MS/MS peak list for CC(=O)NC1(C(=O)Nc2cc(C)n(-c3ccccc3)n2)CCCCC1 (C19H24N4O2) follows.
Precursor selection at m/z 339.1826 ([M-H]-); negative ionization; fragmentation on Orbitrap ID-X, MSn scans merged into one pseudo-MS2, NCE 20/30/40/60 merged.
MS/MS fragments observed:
65.014 (5, C3HN2-), 92.051 (4, C6H6N-), 95.049 (6, C4H5N3-), 119.050 (17), 122.097 (7, C8H12N-), 166.087 (6, C9H12NO2-), 166.099 (3), 171.080 (8), 172.088 (42, C10H10N3-), 297.172 (100, C17H21N4O-), 339.183 (40, C19H23N4O2-)
